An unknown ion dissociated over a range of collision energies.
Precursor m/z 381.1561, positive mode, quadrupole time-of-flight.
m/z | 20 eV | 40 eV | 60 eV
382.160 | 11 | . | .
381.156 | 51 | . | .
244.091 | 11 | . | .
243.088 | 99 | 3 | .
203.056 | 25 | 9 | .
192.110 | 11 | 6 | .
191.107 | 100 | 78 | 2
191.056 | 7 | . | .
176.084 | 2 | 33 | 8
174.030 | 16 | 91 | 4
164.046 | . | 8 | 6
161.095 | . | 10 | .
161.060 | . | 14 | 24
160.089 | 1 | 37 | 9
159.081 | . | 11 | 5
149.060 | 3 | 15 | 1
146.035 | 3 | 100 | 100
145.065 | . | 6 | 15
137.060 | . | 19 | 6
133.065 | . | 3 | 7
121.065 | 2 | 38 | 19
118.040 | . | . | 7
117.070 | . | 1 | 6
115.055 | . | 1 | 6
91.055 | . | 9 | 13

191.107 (C12H15O2+) dominates at low energy and 146.035 (C7H4N3O+) at high energy.
Adduct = [M+H]+
Fragments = 243.088 C12H11N4O2+, 203.056 C9H7N4O2+, 191.107 C12H15O2+, 174.030 C8H4N3O2+, 161.060 C10H9O2+, 159.081 C11H11O+, 149.060 C9H9O2+, 146.035 C7H4N3O+
Formula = C20H20N4O4
Smiles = COc1ccc(OC)c(C2CCCN2C(=O)c2cc3c(=O)[nH]cnc3cn2)c1
